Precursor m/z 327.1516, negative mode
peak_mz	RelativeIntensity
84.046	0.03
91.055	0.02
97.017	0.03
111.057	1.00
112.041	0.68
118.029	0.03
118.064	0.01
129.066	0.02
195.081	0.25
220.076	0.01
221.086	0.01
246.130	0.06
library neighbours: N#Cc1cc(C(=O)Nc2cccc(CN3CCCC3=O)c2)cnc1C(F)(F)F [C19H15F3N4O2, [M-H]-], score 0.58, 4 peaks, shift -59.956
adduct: [M-H]-
candidate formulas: C19H21FN2O2 (+0.5 ppm), C12H18F2N8O (+5.2 ppm), C19H24N2OS (-6.3 ppm), C15H27ClF2O3 (-8.5 ppm), C16H25FN2O2S (-9.8 ppm); 40 CHNOPSFCl formulas within 10 ppm
formula: C19H21FN2O2
fragments: 112.041 C5H6NO2-; 111.057 C5H7N2O-; 97.017 C4H3NO2-; 84.046 C4H6NO-
smiles: CC(CC(N)=O)C(=O)NC(Cc1ccccc1)c1ccccc1F
name: N-[1-(2-fluorophenyl)-2-phenylethyl]-2-methylbutanediamide
instrument: Bruker timsTOF Pro 2
collision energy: 40 eV
ccs: 178.5
